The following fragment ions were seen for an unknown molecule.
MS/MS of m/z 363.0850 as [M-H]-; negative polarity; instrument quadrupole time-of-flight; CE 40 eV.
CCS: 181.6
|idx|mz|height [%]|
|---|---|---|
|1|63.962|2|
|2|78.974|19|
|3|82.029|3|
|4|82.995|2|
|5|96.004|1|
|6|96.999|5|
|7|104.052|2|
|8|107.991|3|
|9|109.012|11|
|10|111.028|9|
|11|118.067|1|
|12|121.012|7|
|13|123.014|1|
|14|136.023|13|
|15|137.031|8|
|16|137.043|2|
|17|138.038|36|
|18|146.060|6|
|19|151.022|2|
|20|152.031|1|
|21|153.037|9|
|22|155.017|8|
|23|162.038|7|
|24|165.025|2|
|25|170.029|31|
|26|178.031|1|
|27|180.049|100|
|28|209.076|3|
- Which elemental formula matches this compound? C17H20N2O3S2
- Any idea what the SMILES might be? O=C(CCNS(=O)(=O)Cc1ccccc1)N1CCc2sccc2C1
